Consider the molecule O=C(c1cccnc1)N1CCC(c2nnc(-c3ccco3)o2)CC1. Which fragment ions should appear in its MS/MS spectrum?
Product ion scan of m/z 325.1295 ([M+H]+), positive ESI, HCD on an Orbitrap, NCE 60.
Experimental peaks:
51.0227[3]
78.0334[69]
80.0491[3]
82.0647[5]
96.0440[10]
106.0283[100]
108.0439[15]
